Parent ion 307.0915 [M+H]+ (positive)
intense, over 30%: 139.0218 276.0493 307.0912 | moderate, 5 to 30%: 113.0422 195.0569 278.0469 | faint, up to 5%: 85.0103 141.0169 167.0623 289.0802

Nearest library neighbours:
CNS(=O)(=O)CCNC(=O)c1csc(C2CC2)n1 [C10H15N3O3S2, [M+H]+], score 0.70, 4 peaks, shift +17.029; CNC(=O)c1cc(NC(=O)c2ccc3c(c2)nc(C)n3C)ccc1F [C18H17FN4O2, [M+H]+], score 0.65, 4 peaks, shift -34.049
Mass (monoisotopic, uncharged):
306.0838
Candidate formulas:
C23H11F (-0.8 ppm), C15H15FN2O2S (+1.3 ppm), C14H20ClFO2S (-4.7 ppm), C9H17F3N2O4S (-6.2 ppm); 61 CHNOPSFCl formulas within 10 ppm
Suggest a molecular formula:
C15H15FN2O2S
For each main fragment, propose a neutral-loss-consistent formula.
276.0493 C14H11FNO2S+; 195.0569 C9H8FN2O2+; 113.0422 C6H9S+
Elucidated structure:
c1(C(=O)Nc2ccc(F)c(C(=O)NC)c2)sccc1CC
MS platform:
Bruker timsTOF Pro 2
Which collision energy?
20 eV
Collision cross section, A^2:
173.4
